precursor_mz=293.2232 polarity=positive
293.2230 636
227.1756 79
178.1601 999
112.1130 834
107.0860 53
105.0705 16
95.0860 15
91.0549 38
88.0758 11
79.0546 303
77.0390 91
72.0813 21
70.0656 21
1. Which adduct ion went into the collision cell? [M+H]+
2. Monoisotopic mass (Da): 292.2151
3. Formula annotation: C17H28N2O2
4. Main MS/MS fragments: 178.1601 C12H20N+; 112.1130 C7H14N+; 79.0546 C6H7+
5. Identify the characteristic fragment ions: 72.0813 = valine immonium
6. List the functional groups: amide; secondary amine; morpholine
7. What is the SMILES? CC(C)C(NCC1CC2C=CC1C2)C(=O)N1CCOCC1
8. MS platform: Bruker timsTOF Pro 2
9. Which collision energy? stepped 20/40/60 eV
10. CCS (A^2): 175.6
